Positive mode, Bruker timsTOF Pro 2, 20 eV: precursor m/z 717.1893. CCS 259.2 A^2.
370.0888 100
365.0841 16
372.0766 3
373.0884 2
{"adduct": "[2M+Na]+", "formula": "C18H18FNO3S"}
